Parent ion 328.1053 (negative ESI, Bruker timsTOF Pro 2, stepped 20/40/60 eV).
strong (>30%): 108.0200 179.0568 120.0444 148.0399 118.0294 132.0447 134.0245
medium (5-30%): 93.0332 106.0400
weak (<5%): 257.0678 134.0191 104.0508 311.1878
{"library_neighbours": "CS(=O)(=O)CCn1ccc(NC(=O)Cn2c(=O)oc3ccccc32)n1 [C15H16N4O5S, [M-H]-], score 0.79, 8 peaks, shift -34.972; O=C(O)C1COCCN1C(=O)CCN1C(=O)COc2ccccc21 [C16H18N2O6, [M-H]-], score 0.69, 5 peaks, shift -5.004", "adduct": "[M-H]-", "candidate_formulas": "C15H15N5O4 (+0.5 ppm), C11H23NO8S (-5.7 ppm), C9H17F2N5O6 (-6.4 ppm), C15H20FNO4S (+8.7 ppm), C10H21F2N5OS2 (-9.1 ppm); 53 CHNOPSFCl formulas within 10 ppm", "formula": "C15H15N5O4", "fragments": "179.0568 C7H7N4O2-, 148.0399 C8H6NO2-, 134.0245 C7H4NO2-, 132.0447 C8H6NO-, 120.0444 C7H6NO-, 118.0294 C7H4NO-, 108.0200 C4H2N3O-, 106.0400 C5H4N3-", "smiles": "NC(=O)CCn1ccc(NC(=O)Cn2c(=O)oc3ccccc32)n1"}
